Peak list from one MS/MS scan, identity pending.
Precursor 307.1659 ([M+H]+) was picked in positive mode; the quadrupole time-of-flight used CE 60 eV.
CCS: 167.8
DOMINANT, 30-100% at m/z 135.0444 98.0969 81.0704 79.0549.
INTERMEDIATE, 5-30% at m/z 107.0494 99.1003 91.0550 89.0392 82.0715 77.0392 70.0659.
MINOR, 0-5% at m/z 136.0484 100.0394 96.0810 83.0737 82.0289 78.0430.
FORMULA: C16H22N2O4
SMILES: COC1CCC(C)N(C(=O)NCc2cccc(C(=O)O)c2)C1
